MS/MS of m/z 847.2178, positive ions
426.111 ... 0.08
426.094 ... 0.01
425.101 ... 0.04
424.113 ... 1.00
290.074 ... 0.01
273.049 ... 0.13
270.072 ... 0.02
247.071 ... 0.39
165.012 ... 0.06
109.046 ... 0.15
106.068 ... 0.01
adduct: [2M+H]+
formula: C22H18FN3O3S
groups: carboxylic acid; amide; benzene ring; thiophene; pyrazole; aryl fluoride
smiles: Cc1nn(Cc2ccc(F)cc2)c2sc(C(=O)NC(C(=O)O)c3ccccc3)cc12
name: (2S)-2-({1-[(4-fluorophenyl)methyl]-3-methyl-1H-thieno[2,3-c]pyrazol-5-yl}formamido)-2-phenylacetic acid
instrument: Bruker timsTOF Pro 2
collision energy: stepped 20/40/60 eV
ccs: 289.6
